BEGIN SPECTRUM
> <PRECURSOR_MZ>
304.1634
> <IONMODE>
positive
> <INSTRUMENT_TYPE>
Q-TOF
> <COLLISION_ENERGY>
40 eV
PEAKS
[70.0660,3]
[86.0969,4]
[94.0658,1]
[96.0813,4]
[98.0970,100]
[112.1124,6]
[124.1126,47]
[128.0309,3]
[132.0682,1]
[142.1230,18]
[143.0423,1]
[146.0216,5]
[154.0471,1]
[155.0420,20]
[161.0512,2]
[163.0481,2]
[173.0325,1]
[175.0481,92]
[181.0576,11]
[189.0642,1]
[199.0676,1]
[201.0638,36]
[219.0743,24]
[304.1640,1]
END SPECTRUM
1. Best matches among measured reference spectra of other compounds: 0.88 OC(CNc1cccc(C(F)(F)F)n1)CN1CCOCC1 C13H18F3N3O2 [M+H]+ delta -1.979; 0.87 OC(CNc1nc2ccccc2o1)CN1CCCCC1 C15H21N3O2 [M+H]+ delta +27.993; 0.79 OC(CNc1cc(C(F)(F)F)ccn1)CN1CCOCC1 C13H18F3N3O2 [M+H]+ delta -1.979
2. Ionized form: [M+H]+
3. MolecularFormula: C14H20F3N3O
4. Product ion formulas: 219.0743 C9H10F3N2O+, 201.0638 C9H8F3N2+, 181.0576 C9H7F2N2+, 175.0481 C7H6F3N2+, 155.0420 C7H5F2N2+, 142.1230 C8H16NO+, 124.1126 C8H14N+, 98.0970 C6H12N+
5. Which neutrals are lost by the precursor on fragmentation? C5H11N (piperidine) to 219.0743
6. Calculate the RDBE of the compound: 5
7. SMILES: c1ccc(C(F)(F)F)nc1NCC(O)CN1CCCCC1
8. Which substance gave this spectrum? 1-(piperidin-1-yl)-3-{[6-(trifluoromethyl)pyridin-2-yl]amino}propan-2-ol
